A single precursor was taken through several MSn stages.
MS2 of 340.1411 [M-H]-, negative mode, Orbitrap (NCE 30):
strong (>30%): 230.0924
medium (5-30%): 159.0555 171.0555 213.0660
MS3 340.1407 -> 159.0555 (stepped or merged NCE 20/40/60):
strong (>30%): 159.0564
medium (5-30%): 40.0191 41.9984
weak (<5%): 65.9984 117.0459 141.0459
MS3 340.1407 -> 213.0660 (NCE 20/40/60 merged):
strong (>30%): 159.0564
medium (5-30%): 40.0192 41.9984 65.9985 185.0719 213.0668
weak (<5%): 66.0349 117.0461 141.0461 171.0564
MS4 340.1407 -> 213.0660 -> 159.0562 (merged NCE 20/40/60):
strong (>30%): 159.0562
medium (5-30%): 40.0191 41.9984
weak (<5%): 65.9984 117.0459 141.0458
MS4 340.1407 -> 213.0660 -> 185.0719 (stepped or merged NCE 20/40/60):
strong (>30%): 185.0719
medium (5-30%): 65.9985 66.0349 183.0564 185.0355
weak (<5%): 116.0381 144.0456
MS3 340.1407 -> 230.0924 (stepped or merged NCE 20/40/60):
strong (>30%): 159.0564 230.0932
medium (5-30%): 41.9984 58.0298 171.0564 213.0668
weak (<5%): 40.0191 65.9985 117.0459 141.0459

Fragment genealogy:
C17H18N5O3- -(C8H11N3O2)-> C9H7N2O-
C17H18N5O3- -(C5H9N3O)-> C12H9N2O2- -(C3H2O)-> C9H7N2O-
C17H18N5O3- -(C5H9N3O)-> C12H9N2O2- -(CO)-> C11H9N2O-
C17H18N5O3- -(C5H6N2O)-> C12H12N3O2-
Q: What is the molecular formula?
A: C17H19N5O3
Q: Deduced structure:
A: c1cccc2c(=O)nc(CCCC(=O)NCCc3nc(C)no3)[nH]c12
